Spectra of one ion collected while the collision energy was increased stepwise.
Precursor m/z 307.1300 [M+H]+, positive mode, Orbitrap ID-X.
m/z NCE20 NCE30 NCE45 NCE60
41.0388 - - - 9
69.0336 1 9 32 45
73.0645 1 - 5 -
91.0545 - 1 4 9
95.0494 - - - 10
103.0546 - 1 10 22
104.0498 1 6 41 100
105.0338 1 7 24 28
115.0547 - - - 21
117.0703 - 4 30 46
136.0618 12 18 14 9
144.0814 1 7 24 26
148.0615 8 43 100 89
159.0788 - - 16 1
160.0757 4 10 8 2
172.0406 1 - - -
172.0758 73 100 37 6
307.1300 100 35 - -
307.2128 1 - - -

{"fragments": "172.0758 C11H10NO+, 148.0615 C6H6N5+, 144.0814 C10H10N+, 136.0618 C5H6N5+", "formula": "C16H14N6O", "smiles": "c1ccc(-c2nc(CCNc3ncnc4[nH]ncc34)co2)cc1"}
